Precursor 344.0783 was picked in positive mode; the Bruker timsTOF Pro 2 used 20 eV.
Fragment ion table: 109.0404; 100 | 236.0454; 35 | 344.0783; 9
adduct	[M+H]+
formula	C15H13ClF3N3O
fragments	236.0454 C10H10ClF3N+, 109.0404 C5H5N2O+
smiles	C1CC1(NC(=O)c1cn[nH]c1C)c1cc(C(F)(F)F)ccc1Cl
name	N-{1-[2-chloro-5-(trifluoromethyl)phenyl]cyclopropyl}-5-methyl-1H-pyrazole-4-carboxamide
